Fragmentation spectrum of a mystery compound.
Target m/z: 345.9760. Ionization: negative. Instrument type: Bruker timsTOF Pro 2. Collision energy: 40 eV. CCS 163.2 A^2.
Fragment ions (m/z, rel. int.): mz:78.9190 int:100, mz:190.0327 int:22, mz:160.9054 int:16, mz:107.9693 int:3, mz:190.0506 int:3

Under [M-H]-, neutral M equals 345.9760 + 1.0073 = 346.9833 Da.
Allowing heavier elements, C12H14BrNO4S fits at +1.7 ppm (RDBE 6).
Main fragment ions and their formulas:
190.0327 C10H8NOS-, loss of C2H5BrO3
160.9054 C4H2BrS-, loss of C8H11NO4
107.9693 C5OS-, loss of C7H13BrNO3
78.9190 Br-, loss of C12H13NO4S; bromide
Each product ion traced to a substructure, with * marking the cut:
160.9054 *c1sccc1Br
107.9693 *C(=O)c1sccc1*
Everything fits COCC1(C(=O)O)CCCN1C(=O)c1sccc1Br, a C12H14BrNO4S molecule.
